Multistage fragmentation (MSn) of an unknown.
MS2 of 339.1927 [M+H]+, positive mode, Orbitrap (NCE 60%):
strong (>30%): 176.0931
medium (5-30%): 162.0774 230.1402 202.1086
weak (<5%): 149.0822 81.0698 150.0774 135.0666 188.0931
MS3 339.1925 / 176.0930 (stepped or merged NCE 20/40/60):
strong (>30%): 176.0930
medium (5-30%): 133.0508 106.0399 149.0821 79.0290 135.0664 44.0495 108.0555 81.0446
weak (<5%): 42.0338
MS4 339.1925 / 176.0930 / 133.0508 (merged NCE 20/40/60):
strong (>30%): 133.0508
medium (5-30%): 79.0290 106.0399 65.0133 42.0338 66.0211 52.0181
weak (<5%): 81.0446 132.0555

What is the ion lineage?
C18H23N6O+, minus C10H13NO gives C8H10N5+, minus C2H5N gives C6H5N4+
Q: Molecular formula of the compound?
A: C18H22N6O
Q: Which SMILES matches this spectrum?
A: Cc1cccc(OCC2CCCN(c3ncnc4c3ncn4C)C2)n1
